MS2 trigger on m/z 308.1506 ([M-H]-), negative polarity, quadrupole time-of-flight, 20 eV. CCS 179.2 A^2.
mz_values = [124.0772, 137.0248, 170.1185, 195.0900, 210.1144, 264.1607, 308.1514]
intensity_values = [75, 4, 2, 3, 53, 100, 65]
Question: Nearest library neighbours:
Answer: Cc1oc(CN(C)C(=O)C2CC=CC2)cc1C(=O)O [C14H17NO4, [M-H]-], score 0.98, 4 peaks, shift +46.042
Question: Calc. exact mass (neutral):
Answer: 309.1576
Question: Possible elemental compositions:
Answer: C16H23NO5 (+0.8 ppm), C17H27NS2 (-2.0 ppm), C14H22F3NO3 (+8.7 ppm), C16H24ClN3O (-9.4 ppm); 20 CHNOPSFCl formulas within 10 ppm
Question: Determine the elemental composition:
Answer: C16H23NO5
Question: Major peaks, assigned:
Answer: 264.1607 C15H22NO3-, 210.1144 C11H16NO3-, 137.0248 C7H5O3-, 124.0772 C7H10NO-
Question: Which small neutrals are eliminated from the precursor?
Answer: CO2 (carbon dioxide) to 264.1607
Question: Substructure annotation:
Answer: carboxylic acid, amide, furan
Question: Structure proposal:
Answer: Cc1oc(CN(C)C(=O)CCC2CCC(C)O2)cc1C(=O)O
